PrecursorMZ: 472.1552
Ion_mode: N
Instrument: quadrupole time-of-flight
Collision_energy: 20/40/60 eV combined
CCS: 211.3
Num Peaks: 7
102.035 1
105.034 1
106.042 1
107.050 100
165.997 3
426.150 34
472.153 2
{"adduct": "[M+HCOO]-", "formula": "C22H25N3O4S", "smiles": "Cc1ccc(OCCNC(=O)C2CCN(S(=O)(=O)c3ccc(C#N)cc3)CC2)cc1"}
